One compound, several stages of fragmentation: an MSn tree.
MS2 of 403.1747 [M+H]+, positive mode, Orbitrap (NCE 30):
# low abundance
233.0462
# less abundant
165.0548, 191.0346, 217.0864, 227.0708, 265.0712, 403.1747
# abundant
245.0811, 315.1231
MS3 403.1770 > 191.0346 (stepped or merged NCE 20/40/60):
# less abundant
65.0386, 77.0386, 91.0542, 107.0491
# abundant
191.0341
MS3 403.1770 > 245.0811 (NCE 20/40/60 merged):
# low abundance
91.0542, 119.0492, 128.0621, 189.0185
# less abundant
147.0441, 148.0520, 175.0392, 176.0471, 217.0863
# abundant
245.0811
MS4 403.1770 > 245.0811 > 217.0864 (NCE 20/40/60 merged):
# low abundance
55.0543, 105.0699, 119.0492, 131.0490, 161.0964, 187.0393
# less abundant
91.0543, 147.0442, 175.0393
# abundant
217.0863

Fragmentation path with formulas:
C22H27O7+ -(C12H20O3)-> C10H7O4+
C22H27O7+ -(C8H14O3)-> C14H13O4+ -(CO)-> C13H13O3+
formula	C22H26O7
class	Phenylpropanoids and polyketides > Coumarins and derivatives > Furanocoumarins
smiles	CC(C)C(=O)OC1c2cc3ccc(=O)oc3cc2OC1C(C)(C)OC(=O)C(C)C
